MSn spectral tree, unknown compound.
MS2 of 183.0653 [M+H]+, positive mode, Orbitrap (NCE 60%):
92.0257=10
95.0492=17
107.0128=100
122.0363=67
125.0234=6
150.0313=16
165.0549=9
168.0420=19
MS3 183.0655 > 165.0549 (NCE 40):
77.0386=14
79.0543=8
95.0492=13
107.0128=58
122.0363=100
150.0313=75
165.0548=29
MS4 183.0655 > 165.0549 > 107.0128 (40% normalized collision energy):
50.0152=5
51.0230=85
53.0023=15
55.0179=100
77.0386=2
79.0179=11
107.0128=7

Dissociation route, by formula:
C9H11O4+ -(H2O)-> C9H9O3+ -(C3H6O)-> C6H3O2+
What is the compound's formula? C9H10O4. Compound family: Benzene and substituted derivatives / Benzoic acids and derivatives. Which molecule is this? 2,6-DIMETHOXYBENZOIC ACID. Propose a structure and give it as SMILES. COc1cccc(OC)c1C(=O)O.
